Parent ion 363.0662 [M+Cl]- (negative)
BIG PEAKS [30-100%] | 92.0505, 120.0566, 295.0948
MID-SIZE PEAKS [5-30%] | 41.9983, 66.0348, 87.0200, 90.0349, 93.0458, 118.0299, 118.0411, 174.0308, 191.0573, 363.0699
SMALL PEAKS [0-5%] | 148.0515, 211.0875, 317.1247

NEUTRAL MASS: 328.0979
FORMULA: C18H17ClN2O2
SMILES: O=C(Cc1ccc(Cl)cc1)NC1CC(=O)N(c2ccccc2)C1
NAME: 2-(4-chlorophenyl)-N-(5-oxo-1-phenylpyrrolidin-3-yl)acetamide
INSTRUMENT: Orbitrap ID-X, MSn scans merged into one pseudo-MS2
COLLISION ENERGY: NCE 15/20/40/60 merged
